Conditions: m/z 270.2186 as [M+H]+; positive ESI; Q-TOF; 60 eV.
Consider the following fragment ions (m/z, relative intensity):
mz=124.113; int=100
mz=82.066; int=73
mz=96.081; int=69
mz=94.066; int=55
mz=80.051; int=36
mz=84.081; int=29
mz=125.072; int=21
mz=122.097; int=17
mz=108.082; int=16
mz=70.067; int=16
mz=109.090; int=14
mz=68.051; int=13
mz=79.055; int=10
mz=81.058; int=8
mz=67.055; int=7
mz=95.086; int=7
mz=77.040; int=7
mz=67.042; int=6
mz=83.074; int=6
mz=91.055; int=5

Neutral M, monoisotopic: 269.2103. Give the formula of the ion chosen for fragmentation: C14H28N3O2+. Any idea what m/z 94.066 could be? C6H8N+. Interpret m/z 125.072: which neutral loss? C8H19NO. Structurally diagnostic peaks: 84.081 = tetrahydropyridinium (piperidine type). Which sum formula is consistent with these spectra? C14H27N3O2. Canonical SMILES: C=CCN1CCC(NC(=O)NC(CO)C(C)C)CC1.
